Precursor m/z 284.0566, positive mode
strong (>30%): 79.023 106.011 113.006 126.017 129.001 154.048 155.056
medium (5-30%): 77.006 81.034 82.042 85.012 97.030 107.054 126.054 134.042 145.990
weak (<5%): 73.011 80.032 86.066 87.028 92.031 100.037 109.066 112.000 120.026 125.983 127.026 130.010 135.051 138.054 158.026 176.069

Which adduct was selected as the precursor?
[M+H]+
Monoisotopic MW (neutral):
283.0490
Candidate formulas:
C12H10FNO6 (+0.4 ppm), C10H12F3NO3S (+1.1 ppm), C10H9F4NO4 (+9.0 ppm); 41 CHNOPSFCl formulas within 10 ppm
What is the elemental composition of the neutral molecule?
C10H12F3NO3S
Which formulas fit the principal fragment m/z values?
154.048 C5H7F3NO+; 134.042 C5H6F2NO+; 126.054 C4H7F3N+; 126.017 C3H3F3NO+; 106.011 C3H2F2NO+; 82.042 C5H6O+; 81.034 C5H5O+; 77.006 C2H5OS+
What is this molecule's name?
2-[(2-methylfuran-3-yl)sulfinyl]-N-(2,2,2-trifluoroethyl)propanamide
Give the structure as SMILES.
Cc1occc1S(=O)C(C)C(=O)NCC(F)(F)F
Which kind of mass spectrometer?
Bruker timsTOF Pro 2
Collision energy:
40 eV
Collision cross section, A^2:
151.5
